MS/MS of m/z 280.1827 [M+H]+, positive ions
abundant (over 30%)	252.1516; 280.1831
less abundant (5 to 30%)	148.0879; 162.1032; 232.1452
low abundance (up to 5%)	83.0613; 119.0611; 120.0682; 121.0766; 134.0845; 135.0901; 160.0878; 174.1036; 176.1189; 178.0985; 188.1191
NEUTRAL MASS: 279.1747
FORMULA: C15H22FN3O
NEUTRAL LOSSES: C2H4 (ethylene) to 252.1516
SMILES: Cc1cc(N2CCOC(CCF)C2)nc(C2CCC2)n1
INSTRUMENT: Bruker timsTOF Pro 2
COLLISION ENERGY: 20/40/60 eV combined
CCS: 169.4
